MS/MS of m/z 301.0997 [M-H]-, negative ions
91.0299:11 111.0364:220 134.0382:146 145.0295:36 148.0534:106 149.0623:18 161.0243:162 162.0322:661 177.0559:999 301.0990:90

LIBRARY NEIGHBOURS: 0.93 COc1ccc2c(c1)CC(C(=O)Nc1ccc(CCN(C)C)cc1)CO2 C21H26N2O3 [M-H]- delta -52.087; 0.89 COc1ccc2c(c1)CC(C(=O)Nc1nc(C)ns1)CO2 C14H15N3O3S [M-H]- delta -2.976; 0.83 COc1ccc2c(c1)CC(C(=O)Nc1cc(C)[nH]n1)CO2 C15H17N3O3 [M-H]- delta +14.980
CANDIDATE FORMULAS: C16H15FN2O3 (+1.0 ppm), C10H17F3N2O5 (-6.6 ppm), C7H20FN6O2PS (-6.7 ppm); 51 CHNOPSFCl formulas within 10 ppm
FORMULA: C16H15FN2O3
PRECURSOR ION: C16H14FN2O3-
FRAGMENTS: 177.0559 C10H9O3-, 148.0534 C9H8O2-, 145.0295 C9H5O2-, 111.0364 C5H4FN2-
SMILES: COc1ccc2c(c1)CC(C(=O)Nc1ccc(F)cn1)CO2
INSTRUMENT: Bruker timsTOF Pro 2
COLLISION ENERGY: stepped 20/40/60 eV
CCS: 173.4
